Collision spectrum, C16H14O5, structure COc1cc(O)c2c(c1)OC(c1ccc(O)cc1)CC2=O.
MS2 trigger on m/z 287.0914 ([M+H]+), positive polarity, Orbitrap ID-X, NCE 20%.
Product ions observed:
INTENSE (>30%): m/z 147.044 [C9H7O2+]	167.034 [C8H7O4+]	287.092 [C16H15O5+]
MODERATE (5-30%): m/z 185.045
